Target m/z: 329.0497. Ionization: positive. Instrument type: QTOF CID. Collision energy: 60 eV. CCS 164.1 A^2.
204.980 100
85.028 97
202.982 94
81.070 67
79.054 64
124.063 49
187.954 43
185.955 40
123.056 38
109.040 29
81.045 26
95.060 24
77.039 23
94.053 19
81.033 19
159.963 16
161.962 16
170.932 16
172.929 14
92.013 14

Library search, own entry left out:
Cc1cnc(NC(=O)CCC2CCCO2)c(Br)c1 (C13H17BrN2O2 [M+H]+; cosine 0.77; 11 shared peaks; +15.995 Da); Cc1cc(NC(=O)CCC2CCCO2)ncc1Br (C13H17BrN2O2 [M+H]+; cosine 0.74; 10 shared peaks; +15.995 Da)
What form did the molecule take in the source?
[M+H]+
Which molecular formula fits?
C13H17BrN2O3
Which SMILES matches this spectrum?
COc1cc(NC(=O)CCC2CCCO2)ncc1Br
What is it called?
N-(5-bromo-4-methoxypyridin-2-yl)-3-(oxolan-2-yl)propanamide
